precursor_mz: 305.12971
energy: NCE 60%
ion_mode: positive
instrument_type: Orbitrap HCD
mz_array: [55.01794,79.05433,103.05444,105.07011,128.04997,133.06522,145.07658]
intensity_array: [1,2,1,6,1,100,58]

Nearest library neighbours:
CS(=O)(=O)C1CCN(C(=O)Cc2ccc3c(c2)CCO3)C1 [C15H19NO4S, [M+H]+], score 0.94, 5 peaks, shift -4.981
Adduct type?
[M+H]+
Which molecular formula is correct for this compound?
C19H16N2O2
Report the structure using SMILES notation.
O=C(Cc1ccc2c(c1)CCO2)Nc1cccc2cccnc12
